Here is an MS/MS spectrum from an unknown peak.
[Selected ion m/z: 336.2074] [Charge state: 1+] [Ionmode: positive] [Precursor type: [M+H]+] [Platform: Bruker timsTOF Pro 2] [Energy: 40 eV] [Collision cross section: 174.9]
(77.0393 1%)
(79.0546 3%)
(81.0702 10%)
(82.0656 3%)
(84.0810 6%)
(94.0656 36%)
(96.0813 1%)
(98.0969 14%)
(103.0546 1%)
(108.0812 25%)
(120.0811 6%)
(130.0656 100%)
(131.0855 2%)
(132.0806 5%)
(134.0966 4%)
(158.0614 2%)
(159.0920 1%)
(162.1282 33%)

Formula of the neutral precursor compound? C21H25N3O. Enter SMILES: c1ccn(C)c1C1CCCCCN1C(=O)Cc1c[nH]c2ccccc12.
